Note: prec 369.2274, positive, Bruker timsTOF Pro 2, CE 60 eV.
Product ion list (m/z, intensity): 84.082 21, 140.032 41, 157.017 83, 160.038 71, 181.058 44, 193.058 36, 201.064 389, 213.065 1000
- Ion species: [M+H]+
- Mass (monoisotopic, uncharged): 368.2188
- Composition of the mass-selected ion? C19H28F3N4+
- Main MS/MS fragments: 213.065 C10H8F3N2+, 201.064 C9H8F3N2+, 193.058 C10H7F2N2+, 181.058 C9H7F2N2+
- Fragment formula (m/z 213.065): C10H8F3N2+
- Loss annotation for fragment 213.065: C9H20N2
- Any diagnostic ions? 84.082 = tetrahydropyridinium (piperidine type)
- Proposed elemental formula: C19H27F3N4
- Ring/double-bond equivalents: 7
- Contained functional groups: secondary amine, benzene ring, piperidine, imidazole, trifluoromethyl
- Structure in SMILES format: Cn1c(CNC2CC(C)(C)NC(C)(C)C2)nc2cc(C(F)(F)F)ccc21
- Name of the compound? 2,2,6,6-tetramethyl-N-{[1-methyl-5-(trifluoromethyl)-1H-1,3-benzodiazol-2-yl]methyl}piperidin-4-amine
